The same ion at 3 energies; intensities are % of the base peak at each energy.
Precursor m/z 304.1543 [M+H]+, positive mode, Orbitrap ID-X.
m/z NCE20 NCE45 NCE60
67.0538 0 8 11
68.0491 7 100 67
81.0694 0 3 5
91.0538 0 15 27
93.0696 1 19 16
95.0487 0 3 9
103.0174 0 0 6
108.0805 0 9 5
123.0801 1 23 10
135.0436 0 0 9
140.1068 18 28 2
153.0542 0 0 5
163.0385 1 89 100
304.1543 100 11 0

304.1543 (C17H22NO4+) dominates at low energy and 163.0385 (C9H7O3+) at high energy.
Q: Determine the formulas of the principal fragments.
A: 163.0385 C9H7O3+; 140.1068 C8H14NO+; 123.0801 C8H11O+; 93.0696 C7H9+; 91.0538 C7H7+; 68.0491 C4H6N+; 67.0538 C5H7+
Q: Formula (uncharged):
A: C17H21NO4
Q: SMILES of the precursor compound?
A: COC(=O)c1ccc(C(=O)N2C3CCC2CC(OC)C3)cc1
